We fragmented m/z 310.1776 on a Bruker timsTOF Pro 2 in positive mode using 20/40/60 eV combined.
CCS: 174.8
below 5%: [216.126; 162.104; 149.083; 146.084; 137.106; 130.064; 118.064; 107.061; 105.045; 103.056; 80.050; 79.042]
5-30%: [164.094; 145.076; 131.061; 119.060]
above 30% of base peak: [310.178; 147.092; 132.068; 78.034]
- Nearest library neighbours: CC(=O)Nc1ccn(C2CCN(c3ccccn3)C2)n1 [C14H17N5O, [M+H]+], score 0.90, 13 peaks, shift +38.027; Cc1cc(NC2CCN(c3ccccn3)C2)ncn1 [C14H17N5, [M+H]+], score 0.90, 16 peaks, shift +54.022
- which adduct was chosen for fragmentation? [M+H]+
- Formula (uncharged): C16H19N7
- Structure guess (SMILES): CCc1cc(NC2CCN(c3ccccn3)C2)n2ncnc2n1
